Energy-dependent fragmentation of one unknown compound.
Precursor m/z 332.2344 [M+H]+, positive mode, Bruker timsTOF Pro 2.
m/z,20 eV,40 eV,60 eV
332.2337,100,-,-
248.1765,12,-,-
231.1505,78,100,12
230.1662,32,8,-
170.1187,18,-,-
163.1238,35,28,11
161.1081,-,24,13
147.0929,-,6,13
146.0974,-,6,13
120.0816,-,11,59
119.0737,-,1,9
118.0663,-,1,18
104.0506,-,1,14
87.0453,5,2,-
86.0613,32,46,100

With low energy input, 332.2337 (C19H30N3O2+) is the prominent product ion; with high energy input, 86.0613 (C4H8NO+) is.
Assigned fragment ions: 248.1765 C14H22N3O+, 231.1505 C14H19N2O+, 230.1662 C14H20N3+, 170.1187 C9H16NO2+, 163.1238 C10H15N2+, 161.1081 C10H13N2+, 147.0929 C9H11N2+, 146.0974 C10H12N+
State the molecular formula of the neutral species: C19H29N3O2
Assigned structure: C(CCC)C(=O)NCCCC(=O)N1CCN(c2ccccc2)CC1
